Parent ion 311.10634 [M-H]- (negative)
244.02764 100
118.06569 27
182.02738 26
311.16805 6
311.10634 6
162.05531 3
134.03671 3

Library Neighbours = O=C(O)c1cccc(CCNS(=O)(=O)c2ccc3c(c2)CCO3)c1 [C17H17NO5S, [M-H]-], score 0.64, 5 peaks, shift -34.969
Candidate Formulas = C11H18F2N2O6 (+1.0 ppm), C14H20N2O4S (-2.4 ppm), C13H23F2O2PS (+3.8 ppm); 26 CHNOPSFCl formulas within 5 ppm
Formula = C14H20N2O4S
Precursor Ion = C14H19N2O4S-
Fragments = 182.02738 C8H8NO2S-; 118.06569 C8H8N-
Smiles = O=C(O)c1cccc(CCNS(=O)(=O)N2CCCCC2)c1
Instrument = Orbitrap ID-X
Collision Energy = NCE 20
